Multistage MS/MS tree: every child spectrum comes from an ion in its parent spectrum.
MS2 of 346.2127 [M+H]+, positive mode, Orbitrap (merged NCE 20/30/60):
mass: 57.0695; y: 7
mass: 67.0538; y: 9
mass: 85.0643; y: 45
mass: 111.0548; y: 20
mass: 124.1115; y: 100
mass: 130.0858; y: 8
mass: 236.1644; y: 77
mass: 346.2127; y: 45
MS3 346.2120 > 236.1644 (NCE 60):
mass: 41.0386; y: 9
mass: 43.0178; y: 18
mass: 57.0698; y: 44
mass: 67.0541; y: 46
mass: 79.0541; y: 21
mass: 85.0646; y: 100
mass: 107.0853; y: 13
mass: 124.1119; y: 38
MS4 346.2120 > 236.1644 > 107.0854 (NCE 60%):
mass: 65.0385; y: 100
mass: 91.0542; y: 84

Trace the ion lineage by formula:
C19H28N3O3+ -(C5H6N2O)-> C14H22NO2+ -(C6H11NO2)-> C8H11+
{"formula": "C19H27N3O3", "name": "5-methyl-2-{[2-(oxane-2-carbonyl)-octahydrocyclopenta[c]pyrrol-3a-yl]methoxy}pyrimidine", "smiles": "Cc1cnc(OCC23CCCC2CN(C(=O)C2CCCCO2)C3)nc1"}
